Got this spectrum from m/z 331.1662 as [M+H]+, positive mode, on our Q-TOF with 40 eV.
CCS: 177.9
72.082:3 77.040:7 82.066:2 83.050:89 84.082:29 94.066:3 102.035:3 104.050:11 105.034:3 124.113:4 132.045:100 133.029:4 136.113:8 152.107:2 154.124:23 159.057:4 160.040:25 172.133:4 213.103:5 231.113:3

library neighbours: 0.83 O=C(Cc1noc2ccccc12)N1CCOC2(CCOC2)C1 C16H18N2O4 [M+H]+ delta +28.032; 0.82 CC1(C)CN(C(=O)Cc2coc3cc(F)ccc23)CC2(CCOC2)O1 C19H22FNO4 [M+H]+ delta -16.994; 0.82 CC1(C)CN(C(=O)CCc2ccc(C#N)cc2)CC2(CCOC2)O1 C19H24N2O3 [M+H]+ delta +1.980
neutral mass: 330.1580
formula: C18H22N2O4
precursor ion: C18H23N2O4+
diagnostic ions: 77.040 = phenyl
rdbe: 9
smiles: CC1(C)CN(C(=O)Cc2noc3ccccc23)CC2(CCOC2)O1
name: 2-(1,2-benzoxazol-3-yl)-1-{7,7-dimethyl-2,6-dioxa-9-azaspiro[4.5]decan-9-yl}ethan-1-one
